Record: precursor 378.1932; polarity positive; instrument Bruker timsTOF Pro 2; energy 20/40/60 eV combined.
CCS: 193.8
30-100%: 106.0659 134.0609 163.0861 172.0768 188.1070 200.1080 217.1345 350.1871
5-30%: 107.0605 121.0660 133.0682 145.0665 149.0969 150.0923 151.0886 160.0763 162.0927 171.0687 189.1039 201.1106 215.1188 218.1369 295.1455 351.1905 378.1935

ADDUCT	[M+H]+
PRECURSOR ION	C21H24N5O2+
FRAGMENTS	215.1188 C13H15N2O+, 189.1039 C11H13N2O+, 172.0768 C11H10NO+, 163.0861 C9H11N2O+, 162.0927 C10H12NO+, 160.0763 C10H10NO+, 134.0609 C8H8NO+, 106.0659 C7H8N+
FORMULA	C21H23N5O2
RDBE	13
SMILES	CCOc1ccc(-c2cn(C3CN(C(=O)CCc4cccnc4)C3)nn2)cc1
